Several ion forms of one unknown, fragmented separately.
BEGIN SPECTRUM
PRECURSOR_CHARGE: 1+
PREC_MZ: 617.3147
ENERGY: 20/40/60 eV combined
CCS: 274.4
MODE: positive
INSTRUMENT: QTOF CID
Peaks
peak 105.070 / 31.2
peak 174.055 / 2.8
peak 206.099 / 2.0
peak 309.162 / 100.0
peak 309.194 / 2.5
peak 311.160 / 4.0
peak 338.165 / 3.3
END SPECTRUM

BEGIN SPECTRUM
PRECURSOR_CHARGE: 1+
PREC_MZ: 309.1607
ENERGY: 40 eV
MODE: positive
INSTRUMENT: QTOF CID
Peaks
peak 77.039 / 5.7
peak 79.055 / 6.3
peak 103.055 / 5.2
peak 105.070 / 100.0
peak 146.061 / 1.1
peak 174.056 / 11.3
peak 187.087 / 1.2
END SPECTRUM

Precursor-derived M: 308.1537 from 617.3147 as [2M+H]+, 308.1534 from 309.1607 as [M+H]+.
FORMULA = C19H20N2O2
FRAGMENTS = from the [M+H]+ precursor, 174.056 C10H8NO2+, 105.070 C8H9+, 103.055 C8H7+, 79.055 C6H7+, 77.039 C6H5+
SMILES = N(C)(Cc1ccc(C)cc1)C(=O)c1ccc2c(c1)CCC(=O)N2
NAME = N-methyl-N-[(4-methylphenyl)methyl]-2-oxo-1,2,3,4-tetrahydroquinoline-6-carboxamide
